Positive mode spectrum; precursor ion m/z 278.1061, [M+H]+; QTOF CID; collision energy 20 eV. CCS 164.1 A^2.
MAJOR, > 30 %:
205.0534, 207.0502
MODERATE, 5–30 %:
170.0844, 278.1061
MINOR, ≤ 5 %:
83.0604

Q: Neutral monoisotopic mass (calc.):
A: 277.0982
Q: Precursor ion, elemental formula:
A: C14H17ClN3O+
Q: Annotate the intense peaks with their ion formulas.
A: 205.0534 C11H10ClN2+; 170.0844 C11H10N2+
Q: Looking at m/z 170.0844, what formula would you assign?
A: C11H10N2+
Q: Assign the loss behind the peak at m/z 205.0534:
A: C3H7NO
Q: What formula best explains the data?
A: C14H16ClN3O
Q: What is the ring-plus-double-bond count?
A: 8
Q: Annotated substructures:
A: amide, benzene ring, imidazole, aryl chloride
Q: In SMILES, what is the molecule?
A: CCC(=O)NC(c1ccc(Cl)cc1)c1nccn1C
